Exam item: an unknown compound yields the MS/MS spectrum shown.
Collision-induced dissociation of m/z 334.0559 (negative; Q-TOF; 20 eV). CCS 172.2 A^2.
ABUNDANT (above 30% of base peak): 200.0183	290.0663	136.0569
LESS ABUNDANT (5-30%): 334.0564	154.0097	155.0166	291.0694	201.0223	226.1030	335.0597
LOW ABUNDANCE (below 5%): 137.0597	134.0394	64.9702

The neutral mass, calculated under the [M-H]- assumption, is 334.0559 + 1.0073 = 335.0632 Da.
Formula: C16H14FNO4S, +1.3 ppm, RDBE 10 (one of 87 candidates at 10 ppm).
Fragment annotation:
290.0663 C15H13FNO2S-, loss of carbon dioxide (CO2)
200.0183 C8H7FNO2S-, loss of C8H6O2
136.0569 C8H7FN-, loss of C8H6O4S
Which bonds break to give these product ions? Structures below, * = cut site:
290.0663 *c1cc(S(=O)(=O)N2CCc3ccc(F)cc32)ccc1C
200.0183 *S(=O)(=O)N1CCc2ccc(F)cc21
136.0569 *N1CCc2ccc(F)cc21
The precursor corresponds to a C16H14FNO4S species with structure c1cc(C)c(C(=O)O)cc1S(=O)(=O)N1CCc2ccc(F)cc21.
